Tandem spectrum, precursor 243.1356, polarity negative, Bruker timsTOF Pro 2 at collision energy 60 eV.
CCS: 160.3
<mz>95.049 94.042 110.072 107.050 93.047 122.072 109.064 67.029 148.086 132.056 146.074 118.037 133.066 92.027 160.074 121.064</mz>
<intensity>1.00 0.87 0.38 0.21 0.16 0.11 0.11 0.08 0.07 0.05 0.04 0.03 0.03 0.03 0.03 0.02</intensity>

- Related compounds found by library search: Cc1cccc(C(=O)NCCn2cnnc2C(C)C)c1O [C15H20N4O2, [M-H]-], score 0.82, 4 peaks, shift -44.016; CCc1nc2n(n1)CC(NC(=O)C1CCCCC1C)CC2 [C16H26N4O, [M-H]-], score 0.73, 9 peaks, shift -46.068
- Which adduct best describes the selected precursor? [M-H]-
- State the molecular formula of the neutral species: C12H16N6
- Exercise: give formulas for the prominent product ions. 110.072 C5H8N3-; 95.049 C4H5N3-; 94.042 C4H4N3-
- Assigned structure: n1ccnc(NC2CCc3nc(CC)nn3C2)c1
- Common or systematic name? N-{2-ethyl-5H,6H,7H,8H-[1,2,4]triazolo[1,5-a]pyridin-6-yl}pyrazin-2-amine
